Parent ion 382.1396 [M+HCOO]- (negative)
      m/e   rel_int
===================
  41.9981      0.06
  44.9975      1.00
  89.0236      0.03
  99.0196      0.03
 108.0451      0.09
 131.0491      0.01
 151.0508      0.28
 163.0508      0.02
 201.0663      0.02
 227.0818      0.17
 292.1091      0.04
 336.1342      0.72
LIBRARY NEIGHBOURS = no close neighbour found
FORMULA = C19H19N3O3
FRAGMENTS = 336.1342 C19H18N3O3-; 227.0818 C13H11N2O2-; 151.0508 C7H7N2O2-; 108.0451 C6H6NO-; 41.9981 CNO-
DIAGNOSTIC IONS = 41.9981 = cyanate
SMILES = Cc1ccc(-c2nc(CCNC(=O)c3ccc(=O)n(C)c3)co2)cc1
INSTRUMENT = Orbitrap ID-X, MSn scans merged into one pseudo-MS2
COLLISION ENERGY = merged NCE 15/20/40/60
